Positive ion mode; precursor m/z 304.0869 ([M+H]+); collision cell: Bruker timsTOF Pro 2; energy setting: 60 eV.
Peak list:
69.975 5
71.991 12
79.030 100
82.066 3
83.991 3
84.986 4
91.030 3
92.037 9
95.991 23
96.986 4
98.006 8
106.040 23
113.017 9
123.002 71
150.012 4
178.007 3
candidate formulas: C13H13N5O2S (+2.1 ppm), C18H10FN3O (-3.8 ppm), C12H18ClN3O2S (-4.0 ppm), C11H15FN3O4P (+4.0 ppm), C10H11F2N5O4 (+5.7 ppm); 50 CHNOPSFCl formulas within 10 ppm
formula: C13H13N5O2S
fragments: 113.017 C4H5N2S+; 95.991 C4H2NS+; 92.037 C5H4N2+; 79.030 C4H3N2+; 71.991 C2H2NS+
smiles: CCC(CC#N)NC(=O)c1coc(Sc2ncccn2)n1
